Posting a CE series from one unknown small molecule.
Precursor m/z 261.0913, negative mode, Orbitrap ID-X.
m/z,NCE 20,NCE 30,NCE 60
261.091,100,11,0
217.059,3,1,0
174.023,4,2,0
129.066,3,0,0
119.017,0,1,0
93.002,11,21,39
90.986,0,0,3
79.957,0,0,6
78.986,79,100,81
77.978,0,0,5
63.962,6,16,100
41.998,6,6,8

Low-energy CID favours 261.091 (C10H17N2O4S-), whereas high-energy CID favours 63.962 (O2S-).
ADDUCT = [M-H]-
FORMULA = C10H18N2O4S
SMILES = O=C(NC1CCCS(=O)(=O)C1)N1CCOCC1
